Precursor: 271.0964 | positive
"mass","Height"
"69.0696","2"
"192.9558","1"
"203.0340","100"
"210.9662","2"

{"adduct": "[M+H]+", "candidate_formulas": "C16H14O4 (-0.3 ppm), C11H15ClN4O2 (+2.9 ppm), C9H14N6O2S (-2.9 ppm), C10H15N4O3P (+3.5 ppm), C11H17F3O2S (-3.7 ppm); 17 CHNOPSFCl formulas within 5 ppm", "formula": "C16H14O4", "neutral_losses": "C5H8 (isoprene (C5H8)) to 203.0340", "diagnostic_ions": "69.0696 = prenyl cation", "class": "Phenylpropanoids and polyketides > Coumarins and derivatives > Furanocoumarins", "np_class": "Shikimates and Phenylpropanoids > Coumarins > Furocoumarins", "name": "Isoimperatorin", "smiles": "c12cc3occc3c(OCC=C(C)C)c1ccc(=O)o2", "main_family": "Apiaceae", "instrument": "Orbitrap ID-X", "collision_energy": "NCE 15%"}
